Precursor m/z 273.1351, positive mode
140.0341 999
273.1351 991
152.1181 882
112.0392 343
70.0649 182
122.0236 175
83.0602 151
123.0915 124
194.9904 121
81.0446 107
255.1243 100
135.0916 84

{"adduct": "[M+H]+", "candidate_formulas": "C6H18ClFN8O (+0.8 ppm), C14H16N4O2 (+1.8 ppm), C11H17FN4O3 (-2.4 ppm), C14H24OS2 (+3.6 ppm), C13H21ClN2O2 (-4.9 ppm); 11 CHNOPSFCl formulas within 5 ppm", "formula": "C14H16N4O2", "fragments": "152.1181 C8H14N3+; 122.0236 C6H4NO2+; 70.0649 C4H8N+", "rdbe": "9", "smiles": "O=C(c1ccc[nH]c1=O)N1CCCC(c2ccn[nH]2)C1", "instrument": "Orbitrap ID-X, MSn scans merged into one pseudo-MS2", "collision_energy": "stepped or merged NCE 20/40/45/60"}
